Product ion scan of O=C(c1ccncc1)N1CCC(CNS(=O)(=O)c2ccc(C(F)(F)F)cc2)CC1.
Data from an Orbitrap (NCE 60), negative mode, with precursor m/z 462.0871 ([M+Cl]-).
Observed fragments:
[
- 41.9979/5 = CNO-
- 63.9617/3
- 64.9695/16
- 121.0397/9
- 145.0258/5
- 160.0366/100
- 161.0206/8
- 189.1019/3
- 201.1019/5
- 208.9874/15
- 223.9981/33
- 263.0923/3
- 264.0959/3
]
